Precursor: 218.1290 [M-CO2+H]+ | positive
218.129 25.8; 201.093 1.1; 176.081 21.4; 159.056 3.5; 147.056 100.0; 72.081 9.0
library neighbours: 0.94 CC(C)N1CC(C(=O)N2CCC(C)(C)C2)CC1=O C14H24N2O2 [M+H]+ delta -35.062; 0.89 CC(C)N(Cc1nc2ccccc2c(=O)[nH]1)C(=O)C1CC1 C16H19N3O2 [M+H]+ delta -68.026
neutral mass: 261.1113
formula: C13H15N3O3
fragments: 176.081 C9H10N3O+, 159.056 C9H7N2O+, 147.056 C8H7N2O+, 72.081 C4H10N+
groups: amide, imide, pyridine
smiles: C1CC(=O)N(CCC(=O)Nc2cc(C)ccn2)C1=O
name: 3-(2,5-dioxopyrrolidin-1-yl)-N-(4-methylpyridin-2-yl)propanamide
instrument: Bruker timsTOF Pro 2
collision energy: 20 eV
ccs: 149.4
